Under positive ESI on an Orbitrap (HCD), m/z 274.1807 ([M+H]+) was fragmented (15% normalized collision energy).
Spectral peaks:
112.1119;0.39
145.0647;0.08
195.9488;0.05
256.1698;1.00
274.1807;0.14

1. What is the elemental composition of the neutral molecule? C17H23NO2
2. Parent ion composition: C17H24NO2+
3. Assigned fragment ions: 256.1698 C17H22NO+; 145.0647 C10H9O+; 112.1119 C7H14N+
4. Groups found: amide; alcohol; benzene ring; pyrrolidine
5. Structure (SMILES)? C1CC(C(C)(C)O)N(C(=O)C2CC2c2ccccc2)C1
